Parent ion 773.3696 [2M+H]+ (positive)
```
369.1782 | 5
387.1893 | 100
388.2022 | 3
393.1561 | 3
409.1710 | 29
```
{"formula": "C19H25F3N2O3", "precursor_ion": "C38H51F6N4O6+", "fragments": "387.1893 C19H26F3N2O3+; 369.1782 C19H24F3N2O2+", "groups": "amide, alcohol, benzene ring, aryl fluoride", "smiles": "FC1(F)CCC(O)(CNC(=O)c2cc(NC(=O)C(C)(C)C)ccc2F)CC1", "instrument": "Bruker timsTOF Pro 2", "collision_energy": "20 eV", "ccs": "264.0"}
